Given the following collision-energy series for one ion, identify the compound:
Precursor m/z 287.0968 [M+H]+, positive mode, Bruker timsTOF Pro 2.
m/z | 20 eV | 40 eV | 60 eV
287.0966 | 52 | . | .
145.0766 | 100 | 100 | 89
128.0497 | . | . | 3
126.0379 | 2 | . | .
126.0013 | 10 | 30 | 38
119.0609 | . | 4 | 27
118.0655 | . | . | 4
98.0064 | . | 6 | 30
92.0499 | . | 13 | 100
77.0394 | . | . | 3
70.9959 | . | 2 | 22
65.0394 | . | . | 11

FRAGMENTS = 145.0766 C9H9N2+; 126.0013 C5H4NOS+; 119.0609 C7H7N2+; 98.0064 C4H4NS+
FORMULA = C14H14N4OS
SMILES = Cc1ncsc1C(=O)NC(C)c1nc2ccccc2[nH]1
